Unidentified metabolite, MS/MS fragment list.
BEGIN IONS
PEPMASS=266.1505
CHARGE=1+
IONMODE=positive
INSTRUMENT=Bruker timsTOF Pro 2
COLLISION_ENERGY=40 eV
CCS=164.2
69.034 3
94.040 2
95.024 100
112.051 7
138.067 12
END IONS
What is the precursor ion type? [M+H]+
Formula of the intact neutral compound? C13H19N3O3
Canonical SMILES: CC(CC(=O)O)NC(=O)c1ccnn1CC1CCC1
